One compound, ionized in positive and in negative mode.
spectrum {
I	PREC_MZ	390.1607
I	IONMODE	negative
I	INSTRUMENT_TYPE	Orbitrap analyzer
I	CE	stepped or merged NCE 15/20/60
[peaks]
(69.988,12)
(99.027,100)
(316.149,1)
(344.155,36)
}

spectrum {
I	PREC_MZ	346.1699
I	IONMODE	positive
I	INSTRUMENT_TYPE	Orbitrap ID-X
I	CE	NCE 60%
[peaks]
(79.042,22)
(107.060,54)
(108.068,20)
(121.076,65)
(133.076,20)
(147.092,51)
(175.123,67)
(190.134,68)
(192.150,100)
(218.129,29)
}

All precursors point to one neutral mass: 345.1625 from 390.1607 as [M+HCOO]-; 345.1626 from 346.1699 as [M+H]+.
Q: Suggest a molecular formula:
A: C17H23N5OS
Q: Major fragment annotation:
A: from the [M+HCOO]- precursor, 344.155 C17H22N5OS-
Q: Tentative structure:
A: CCCc1nnsc1C(=O)NCC1CCN(c2ccncc2)CC1
